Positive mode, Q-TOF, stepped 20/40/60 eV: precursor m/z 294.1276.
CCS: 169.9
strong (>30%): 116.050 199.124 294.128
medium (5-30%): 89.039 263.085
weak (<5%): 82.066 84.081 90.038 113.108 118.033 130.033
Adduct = [M+H]+
Fragments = 263.085 C13H15N2O2S+, 116.050 C8H6N+, 89.039 C7H5+
Diagnostic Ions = 84.081 = tetrahydropyridinium (piperidine type)
Formula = C14H19N3O2S
Smiles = CNC1CCCN(S(=O)(=O)Cc2cccc(C#N)c2)C1
Name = 3-({[3-(methylamino)piperidin-1-yl]sulfonyl}methyl)benzonitrile
